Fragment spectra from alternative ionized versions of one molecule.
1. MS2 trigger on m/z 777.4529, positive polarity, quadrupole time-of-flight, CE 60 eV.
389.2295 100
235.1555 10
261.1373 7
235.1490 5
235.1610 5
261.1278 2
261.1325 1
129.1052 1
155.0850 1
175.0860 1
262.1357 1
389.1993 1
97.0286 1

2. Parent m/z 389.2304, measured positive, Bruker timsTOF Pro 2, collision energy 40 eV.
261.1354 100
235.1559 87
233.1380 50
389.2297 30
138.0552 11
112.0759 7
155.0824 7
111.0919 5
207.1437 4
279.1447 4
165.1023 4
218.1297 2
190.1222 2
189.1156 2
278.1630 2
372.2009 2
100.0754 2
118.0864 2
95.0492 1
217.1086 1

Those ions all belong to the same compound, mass 388.2228 from 777.4529 as [2M+H]+; 388.2231 from 389.2304 as [M+H]+.
FORMULA: C19H28N6O3
FRAGMENTS: from the [M+H]+ precursor, 261.1354 C13H17N4O2+, 235.1559 C12H19N4O+, 233.1380 C12H17N4O+, 138.0552 C7H8NO2+, 112.0759 C6H10NO+
SMILES: NC(=O)C1CCC(NC(=O)N2CCc3nnc(N4CCCOCC4)cc3C2)C1
